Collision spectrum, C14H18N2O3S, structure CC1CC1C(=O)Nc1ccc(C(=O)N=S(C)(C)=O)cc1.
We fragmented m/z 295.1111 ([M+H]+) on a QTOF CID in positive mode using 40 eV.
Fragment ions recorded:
(120.045,999)(C7H6NO+) (120.011,110)(C3H6NO2S+) (92.050,93)(C6H6N+) (83.049,81)(C5H7O+) (202.087,29)(C12H12NO2+) (121.029,29) (79.021,21)
Collision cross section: 176.6
